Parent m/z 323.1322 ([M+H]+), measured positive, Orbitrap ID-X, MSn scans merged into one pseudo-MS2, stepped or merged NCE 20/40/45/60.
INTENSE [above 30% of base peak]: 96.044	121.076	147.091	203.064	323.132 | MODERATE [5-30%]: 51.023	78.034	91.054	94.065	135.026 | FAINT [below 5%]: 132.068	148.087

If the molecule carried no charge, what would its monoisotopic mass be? 322.1252. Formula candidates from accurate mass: C10H19F5N4S (-0.4 ppm), C18H18N4S (-0.9 ppm), C17H22O4S (+3.2 ppm); 24 CHNOPSFCl formulas within 5 ppm. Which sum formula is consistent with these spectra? C18H18N4S. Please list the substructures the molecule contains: benzene ring; pyridine; piperazine; thiazole. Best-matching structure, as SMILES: c1ccc(-c2csc(N3CCN(c4ccccn4)CC3)n2)cc1.
